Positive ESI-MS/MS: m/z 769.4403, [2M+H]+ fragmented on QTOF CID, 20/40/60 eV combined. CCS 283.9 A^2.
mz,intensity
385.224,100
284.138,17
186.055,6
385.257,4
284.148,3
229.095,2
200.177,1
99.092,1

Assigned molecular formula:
C21H28N4O3
Note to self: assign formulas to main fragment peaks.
385.224 C21H29N4O3+, 284.138 C16H18N3O2+, 186.055 C11H8NO2+
Anyone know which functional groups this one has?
amide, tertiary amine, benzene ring, pyridine, piperazine
Report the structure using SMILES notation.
CCC(C)NC(=O)CN1CCN(C(=O)c2c(O)nc3ccccc3c2C)CC1
